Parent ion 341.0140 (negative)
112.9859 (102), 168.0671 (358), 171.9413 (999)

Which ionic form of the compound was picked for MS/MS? [M-H]-
Molecular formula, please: C13H15BrN2O4
Which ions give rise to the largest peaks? 171.9413 C5H3BrNO-, 168.0671 C8H10NO3-
Q: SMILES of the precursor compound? O=C(O)C1CCCN1C(=O)CCn1cc(Br)ccc1=O
Instrument: Bruker timsTOF Pro 2
Collision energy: 20 eV
CCS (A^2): 234.6
